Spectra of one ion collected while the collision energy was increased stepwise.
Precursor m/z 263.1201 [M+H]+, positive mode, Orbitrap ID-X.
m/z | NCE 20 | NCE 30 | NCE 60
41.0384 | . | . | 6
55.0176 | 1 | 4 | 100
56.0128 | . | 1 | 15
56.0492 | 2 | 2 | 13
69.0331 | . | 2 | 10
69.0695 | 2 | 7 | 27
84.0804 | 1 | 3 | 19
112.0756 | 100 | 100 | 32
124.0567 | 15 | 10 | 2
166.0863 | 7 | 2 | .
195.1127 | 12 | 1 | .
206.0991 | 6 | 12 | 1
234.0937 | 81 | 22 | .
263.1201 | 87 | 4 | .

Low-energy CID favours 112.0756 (C6H10NO+), whereas high-energy CID favours 55.0176 (C3H3O+).
Question: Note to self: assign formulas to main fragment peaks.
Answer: 234.0937 C10H14F2NO3+; 206.0991 C9H14F2NO2+; 195.1127 C10H15N2O2+; 124.0567 C4H8F2NO+; 112.0756 C6H10NO+; 84.0804 C5H10N+; 69.0695 C5H9+; 56.0492 C3H6N+
Question: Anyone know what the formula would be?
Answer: C11H16F2N2O3
Question: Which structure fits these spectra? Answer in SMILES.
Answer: CC1(C(=O)N2CC(OC(F)F)C2)CCC(=O)NC1
